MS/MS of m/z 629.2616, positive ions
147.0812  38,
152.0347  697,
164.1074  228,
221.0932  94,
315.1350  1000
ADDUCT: [2M+H]+
FORMULA: C17H18N2O4
FRAGMENTS: 315.1350 C17H19N2O4+; 164.1074 C10H14NO+; 152.0347 C7H6NO3+
RDBE: 10
GROUPS: amide, phenol, methoxy, benzene ring, pyridine, pyrrolidine
SMILES: COc1cc(=O)[nH]cc1C(=O)N1CCCC1c1ccc(O)cc1
INSTRUMENT: Bruker timsTOF Pro 2
COLLISION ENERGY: 40 eV
CCS: 236.7
